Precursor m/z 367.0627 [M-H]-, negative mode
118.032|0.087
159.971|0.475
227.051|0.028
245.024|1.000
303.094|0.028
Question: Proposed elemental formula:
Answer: C17H18Cl2N2O3
Question: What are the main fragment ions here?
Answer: 159.971 C6H4Cl2N-, 118.032 C7H4NO-
Question: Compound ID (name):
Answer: N-{[(2,6-dichlorophenyl)carbamoyl]methyl}-N-ethyl-3-(furan-2-yl)propanamide
Question: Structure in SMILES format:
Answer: C(C)N(CC(=O)Nc1c(Cl)cccc1Cl)C(=O)CCc1ccco1
Question: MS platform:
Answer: Bruker timsTOF Pro 2
Question: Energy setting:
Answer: 40 eV
Question: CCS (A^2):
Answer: 183.0
